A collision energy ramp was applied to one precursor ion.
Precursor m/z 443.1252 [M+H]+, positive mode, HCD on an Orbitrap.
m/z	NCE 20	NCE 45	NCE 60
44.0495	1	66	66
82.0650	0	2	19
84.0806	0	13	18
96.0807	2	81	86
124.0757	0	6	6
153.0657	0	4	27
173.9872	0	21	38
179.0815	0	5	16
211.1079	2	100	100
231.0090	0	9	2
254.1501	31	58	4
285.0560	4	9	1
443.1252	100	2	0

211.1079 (C10H15N2O3+) becomes the base peak at high energy, while 443.1252 (C19H25Cl2N4O4+) holds that role at low energy.
From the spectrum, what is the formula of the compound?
C19H24Cl2N4O4
Inferred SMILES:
COCCN1C(=O)CN(C2CCN(CC(=O)Nc3ccc(Cl)c(Cl)c3)CC2)C1=O
